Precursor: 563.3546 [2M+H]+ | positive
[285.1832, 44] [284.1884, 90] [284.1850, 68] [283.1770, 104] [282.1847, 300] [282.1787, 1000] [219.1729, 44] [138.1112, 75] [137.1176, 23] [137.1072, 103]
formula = C14H23N3O3
fragments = 137.1072 C8H13N2+
rdbe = 5
groups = carboxylic acid; amide; pyrazole
smiles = Cc1nn(C)c(C)c1C(C)C(=O)NCC(C)CC(=O)O
instrument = Bruker timsTOF Pro 2
collision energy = 40 eV
ccs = 235.1
